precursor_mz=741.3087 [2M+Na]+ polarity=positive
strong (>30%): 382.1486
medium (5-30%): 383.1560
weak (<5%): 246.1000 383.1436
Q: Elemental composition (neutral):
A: C17H21N5O4
Q: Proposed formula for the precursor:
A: C34H42N10NaO8+
Q: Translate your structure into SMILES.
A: CC(=O)N1CC(O)CC1C(=O)NCc1nc(COc2ccccc2)n[nH]1
Q: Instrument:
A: Bruker timsTOF Pro 2
Q: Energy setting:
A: 20/40/60 eV combined
Q: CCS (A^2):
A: 258.6
